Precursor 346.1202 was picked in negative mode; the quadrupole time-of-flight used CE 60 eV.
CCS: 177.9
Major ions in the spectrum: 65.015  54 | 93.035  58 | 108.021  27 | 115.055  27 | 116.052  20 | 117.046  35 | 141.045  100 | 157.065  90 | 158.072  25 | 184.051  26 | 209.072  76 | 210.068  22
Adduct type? [M-H]-
Formula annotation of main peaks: 209.072 C13H9N2O-; 184.051 C10H6N3O-; 157.065 C11H9O-; 141.045 C9H5N2-; 115.055 C9H7-; 108.021 C4H2N3O-; 93.035 C6H5O-; 65.015 C3HN2-
Assign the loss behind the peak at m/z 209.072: C7H7NO2
Molecular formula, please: C20H17N3O3
Give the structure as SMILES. CC1(C(=O)Nc2ccnn2-c2ccccc2)Cc2ccccc2C(=O)O1
